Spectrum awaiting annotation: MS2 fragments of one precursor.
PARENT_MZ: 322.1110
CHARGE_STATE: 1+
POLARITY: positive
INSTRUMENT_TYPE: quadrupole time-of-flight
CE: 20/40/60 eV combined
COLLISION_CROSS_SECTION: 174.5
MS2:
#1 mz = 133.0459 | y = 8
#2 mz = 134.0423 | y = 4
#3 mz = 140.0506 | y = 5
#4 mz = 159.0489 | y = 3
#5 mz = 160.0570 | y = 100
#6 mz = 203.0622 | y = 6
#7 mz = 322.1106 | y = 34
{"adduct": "[M+H]+", "fragments": "160.0570 C10H7FN+, 159.0489 C10H6FN+", "formula": "C17H12FN5O", "smiles": "Fc1cc(CNc2nnc(-c3ccncc3)o2)c2ncccc2c1"}
